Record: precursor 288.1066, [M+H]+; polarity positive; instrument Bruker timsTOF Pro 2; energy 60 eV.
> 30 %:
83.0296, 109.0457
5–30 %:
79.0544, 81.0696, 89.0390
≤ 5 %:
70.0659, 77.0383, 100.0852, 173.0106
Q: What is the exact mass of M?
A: 287.0991
Q: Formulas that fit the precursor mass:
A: C11H12F3N5O (-0.2 ppm), C13H18FNO3S (+0.6 ppm), C9H17N7S2 (+2.2 ppm), C10H20Cl2FN3O (+9.0 ppm); 31 CHNOPSFCl formulas within 10 ppm
Q: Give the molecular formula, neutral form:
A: C13H18FNO3S
Q: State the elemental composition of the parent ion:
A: C13H19FNO3S+
Q: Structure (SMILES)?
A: O=S(=O)(NC(C)C1CCCO1)c1ccc(F)cc1C
Q: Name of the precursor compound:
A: 4-fluoro-2-methyl-N-[1-(oxolan-2-yl)ethyl]benzene-1-sulfonamide
